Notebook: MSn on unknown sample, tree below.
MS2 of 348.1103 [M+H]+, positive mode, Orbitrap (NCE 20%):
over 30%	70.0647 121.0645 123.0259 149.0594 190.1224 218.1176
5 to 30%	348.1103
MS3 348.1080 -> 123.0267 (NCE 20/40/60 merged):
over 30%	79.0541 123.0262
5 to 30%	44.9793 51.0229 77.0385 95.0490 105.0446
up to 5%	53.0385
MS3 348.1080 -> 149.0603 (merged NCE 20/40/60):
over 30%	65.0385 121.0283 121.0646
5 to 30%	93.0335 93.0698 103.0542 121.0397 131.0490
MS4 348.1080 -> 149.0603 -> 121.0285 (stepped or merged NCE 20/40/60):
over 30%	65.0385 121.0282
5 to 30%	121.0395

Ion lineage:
C17H19ClN3O3+ -(C8H10ClN3O)-> C9H9O2+ -(C2H4)-> C7H5O2+
What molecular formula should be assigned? C17H18ClN3O3
Structural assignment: Cc1ccccc1OCC(=O)N1CCC(Oc2ncc(Cl)cn2)C1
